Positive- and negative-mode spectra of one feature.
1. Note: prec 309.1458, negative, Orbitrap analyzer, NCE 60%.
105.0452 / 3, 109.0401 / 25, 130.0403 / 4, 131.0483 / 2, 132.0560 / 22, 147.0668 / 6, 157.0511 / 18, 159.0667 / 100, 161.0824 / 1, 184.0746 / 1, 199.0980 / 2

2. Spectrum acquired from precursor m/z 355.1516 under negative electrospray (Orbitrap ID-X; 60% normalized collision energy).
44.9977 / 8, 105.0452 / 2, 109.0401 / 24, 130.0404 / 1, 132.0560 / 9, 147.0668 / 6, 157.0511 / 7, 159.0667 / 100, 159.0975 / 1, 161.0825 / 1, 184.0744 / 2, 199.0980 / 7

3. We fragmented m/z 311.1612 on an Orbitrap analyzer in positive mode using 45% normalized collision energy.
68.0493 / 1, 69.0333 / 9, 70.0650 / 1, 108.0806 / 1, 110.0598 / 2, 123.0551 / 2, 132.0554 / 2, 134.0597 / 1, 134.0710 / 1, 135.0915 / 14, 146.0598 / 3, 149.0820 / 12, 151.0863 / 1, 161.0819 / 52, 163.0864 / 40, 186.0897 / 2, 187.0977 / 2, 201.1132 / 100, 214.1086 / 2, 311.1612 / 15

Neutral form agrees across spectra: 310.1531 from 309.1458 as [M-H]-; 310.1534 from 355.1516 as [M+HCOO]-; 310.1539 from 311.1612 as [M+H]+.
1. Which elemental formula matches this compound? C16H18N6O
2. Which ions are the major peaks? from the [M-H]- precursor, 159.0667 C8H7N4-, 157.0511 C8H5N4-, 147.0668 C7H7N4-, 132.0560 C7H6N3-, 109.0401 C5H5N2O-
3. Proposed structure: Cc1ccc(=O)n(CC2CN(c3ncnc4cc(C)[nH]c34)C2)n1
